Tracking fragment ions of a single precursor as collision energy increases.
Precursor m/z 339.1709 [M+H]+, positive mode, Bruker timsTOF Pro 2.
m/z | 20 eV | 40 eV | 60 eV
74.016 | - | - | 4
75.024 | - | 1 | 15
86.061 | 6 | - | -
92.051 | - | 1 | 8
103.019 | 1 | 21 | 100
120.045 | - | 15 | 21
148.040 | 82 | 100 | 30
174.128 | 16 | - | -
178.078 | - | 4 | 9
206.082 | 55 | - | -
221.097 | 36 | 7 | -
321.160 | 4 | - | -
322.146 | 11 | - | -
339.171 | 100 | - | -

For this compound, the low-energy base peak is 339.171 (C20H23N2O3+) and the high-energy base peak is 103.019 (C7H3O+).
Molecular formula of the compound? C20H22N2O3
Candidate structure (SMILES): Cc1ccccc1C1CN(C(=O)c2ccc(C(N)=O)cc2)C(C)CO1
